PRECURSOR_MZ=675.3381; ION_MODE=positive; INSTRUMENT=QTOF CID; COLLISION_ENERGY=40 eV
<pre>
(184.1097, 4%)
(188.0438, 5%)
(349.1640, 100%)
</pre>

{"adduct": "[2M+Na]+", "neutral_mass": "326.1743", "formula": "C18H22N4O2", "fragments": "349.1640 C18H22N4NaO2+; 188.0438 C7H7N3NaO2+; 184.1097 C11H15NNa+", "smiles": "COCc1cc(NC(=O)N2CCc3c(C)cc(C)cc3C2)ncn1"}
